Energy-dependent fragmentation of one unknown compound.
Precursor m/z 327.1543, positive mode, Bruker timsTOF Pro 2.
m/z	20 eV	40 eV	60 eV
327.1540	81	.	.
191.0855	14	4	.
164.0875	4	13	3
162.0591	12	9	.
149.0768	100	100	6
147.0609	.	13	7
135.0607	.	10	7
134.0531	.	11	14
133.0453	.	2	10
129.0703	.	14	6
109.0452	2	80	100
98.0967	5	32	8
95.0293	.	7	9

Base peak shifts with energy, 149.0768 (C10H10F+) first, then 109.0452 (C7H6F+) at the top of the ramp.
Adduct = [M+H]+
Fragments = 164.0875 C10H11FN+, 162.0591 C6H12NO2S+, 149.0768 C10H10F+, 147.0609 C10H8F+, 135.0607 C9H8F+, 134.0531 C9H7F+, 129.0703 C10H9+, 109.0452 C7H6F+
Formula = C16H23FN2O2S
Smiles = c1cc(C2CCCN2S(=O)(=O)N2CCCCCC2)ccc1F
